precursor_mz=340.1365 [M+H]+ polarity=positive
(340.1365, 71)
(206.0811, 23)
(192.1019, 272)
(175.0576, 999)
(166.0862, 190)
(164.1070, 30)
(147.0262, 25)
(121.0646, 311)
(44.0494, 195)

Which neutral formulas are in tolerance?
C20H21NO2S (-0.2 ppm), C13H21N7S2 (-2.2 ppm), C14H27Cl2N3S (-3.1 ppm), C17H22FNO3S (-3.6 ppm); 25 CHNOPSFCl formulas within 5 ppm
State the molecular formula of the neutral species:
C20H21NO2S
Can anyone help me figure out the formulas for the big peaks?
192.1019 C11H14NO2+, 175.0576 C11H11S+, 166.0862 C9H12NO2+, 121.0646 C8H9O+, 44.0494 C2H6N+
Inferred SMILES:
CC(Oc1ccccc1)C(=O)NC(C)Cc1csc2ccccc12
Which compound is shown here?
N-[1-(1-benzothiophen-3-yl)propan-2-yl]-2-phenoxypropanamide
Which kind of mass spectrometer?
Orbitrap ID-X
Collision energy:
20% (normalized)
